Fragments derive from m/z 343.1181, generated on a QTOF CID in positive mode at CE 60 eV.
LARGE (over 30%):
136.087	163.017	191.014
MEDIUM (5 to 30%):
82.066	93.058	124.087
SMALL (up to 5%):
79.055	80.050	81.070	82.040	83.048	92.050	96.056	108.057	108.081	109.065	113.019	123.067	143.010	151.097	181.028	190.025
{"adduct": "[M+H]+", "formula": "C15H14F4N4O", "groups": "amide; benzene ring; trifluoromethyl; aryl fluoride", "smiles": "O=C(NCc1nnc2n1CCCC2)c1ccc(C(F)(F)F)c(F)c1"}
